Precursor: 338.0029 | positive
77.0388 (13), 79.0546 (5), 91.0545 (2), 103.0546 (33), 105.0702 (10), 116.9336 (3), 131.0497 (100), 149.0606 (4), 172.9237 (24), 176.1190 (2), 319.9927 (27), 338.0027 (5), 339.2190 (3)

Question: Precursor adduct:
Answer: [M+H]+
Question: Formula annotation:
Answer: C14H12BrNO4
Question: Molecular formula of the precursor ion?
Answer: C14H13BrNO4+
Question: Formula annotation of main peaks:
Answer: 319.9927 C14H11BrNO3+, 172.9237 C5H2BrO2+, 131.0497 C9H7O+, 103.0546 C8H7+, 77.0388 C6H5+
Question: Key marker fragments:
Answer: 77.0388 = phenyl
Question: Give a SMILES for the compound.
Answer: C(=O)(O)c1ccc(CCNC(=O)c2ccc(Br)o2)cc1
Question: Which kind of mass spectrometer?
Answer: Bruker timsTOF Pro 2
Question: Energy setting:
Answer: stepped 20/40/60 eV
